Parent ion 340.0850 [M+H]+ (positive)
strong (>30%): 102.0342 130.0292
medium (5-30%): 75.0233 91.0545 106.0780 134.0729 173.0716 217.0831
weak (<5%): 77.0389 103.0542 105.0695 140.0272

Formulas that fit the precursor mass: C18H14ClN3O2 (+0.8 ppm), C8H12ClF2N9O2 (+2.0 ppm), C16H13ClF3N3 (+8.0 ppm); 89 CHNOPSFCl formulas within 10 ppm
Chemical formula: C18H14ClN3O2
What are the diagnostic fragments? 91.0545 = benzyl/tropylium; 77.0389 = phenyl
Identify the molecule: 4-[2-(2-chlorophenyl)-3-oxopiperazine-1-carbonyl]benzonitrile
Resolved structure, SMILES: N#Cc1ccc(C(=O)N2CCNC(=O)C2c2ccccc2Cl)cc1
MS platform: Bruker timsTOF Pro 2
CE: 60 eV
Collision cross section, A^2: 181.2
